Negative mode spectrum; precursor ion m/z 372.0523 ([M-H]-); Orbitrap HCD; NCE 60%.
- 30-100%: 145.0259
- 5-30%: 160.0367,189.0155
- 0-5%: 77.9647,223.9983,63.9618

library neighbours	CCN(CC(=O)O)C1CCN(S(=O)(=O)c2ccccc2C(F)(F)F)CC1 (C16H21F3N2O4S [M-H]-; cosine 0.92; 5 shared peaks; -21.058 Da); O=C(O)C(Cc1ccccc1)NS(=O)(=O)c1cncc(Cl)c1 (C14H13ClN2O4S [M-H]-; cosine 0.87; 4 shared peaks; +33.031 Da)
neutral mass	373.0596
candidate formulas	C16H14F3NO4S (0.0 ppm), C18H12FNO7 (-0.5 ppm), C10H15F3N5O3PS (+2.8 ppm), C16H13Cl2N7 (-3.7 ppm); 73 CHNOPSFCl formulas within 5 ppm
formula	C16H14F3NO4S
groups	carboxylic acid, sulfonamide, benzene ring, trifluoromethyl
smiles	O=C(O)C(Cc1ccccc1)NS(=O)(=O)c1ccccc1C(F)(F)F
